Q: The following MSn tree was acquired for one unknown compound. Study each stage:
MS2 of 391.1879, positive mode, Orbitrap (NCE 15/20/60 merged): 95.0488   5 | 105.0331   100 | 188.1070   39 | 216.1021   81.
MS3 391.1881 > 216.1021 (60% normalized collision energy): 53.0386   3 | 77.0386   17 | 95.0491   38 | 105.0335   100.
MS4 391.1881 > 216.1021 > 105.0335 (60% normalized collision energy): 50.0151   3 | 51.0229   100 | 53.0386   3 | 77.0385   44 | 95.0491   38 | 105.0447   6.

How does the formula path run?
C21H23N6O2+ -(C8H9N5)-> C13H14NO2+ -(C6H9NO)-> C7H5O+
- The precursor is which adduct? [M+H]+
- Molecular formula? C21H22N6O2
- Proper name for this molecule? 1-benzoyl-N-[(1-phenyl-1H-1,2,3,4-tetrazol-5-yl)methyl]piperidine-2-carboxamide
- What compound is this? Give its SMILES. O=C(NCc1nnnn1-c1ccccc1)C1CCCCN1C(=O)c1ccccc1
